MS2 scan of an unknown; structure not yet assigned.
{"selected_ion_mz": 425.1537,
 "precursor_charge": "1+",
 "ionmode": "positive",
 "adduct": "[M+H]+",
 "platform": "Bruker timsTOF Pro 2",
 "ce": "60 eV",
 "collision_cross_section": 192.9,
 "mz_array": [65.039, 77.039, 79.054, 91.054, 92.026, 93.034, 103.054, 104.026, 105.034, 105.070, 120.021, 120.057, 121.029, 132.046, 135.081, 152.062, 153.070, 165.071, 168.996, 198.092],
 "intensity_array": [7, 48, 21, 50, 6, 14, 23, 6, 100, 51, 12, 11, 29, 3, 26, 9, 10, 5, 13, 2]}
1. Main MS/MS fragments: 105.070 C8H9+, 105.034 C7H5O+, 91.054 C7H7+
2. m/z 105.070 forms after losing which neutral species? C15H16N2O4S
3. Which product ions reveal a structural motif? 105.034 = benzoyl, 91.054 = benzyl/tropylium, 77.039 = phenyl
4. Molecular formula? C23H24N2O4S
5. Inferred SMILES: COc1ccccc1CCNC(=O)c1cccc(S(=O)(=O)NCc2ccccc2)c1
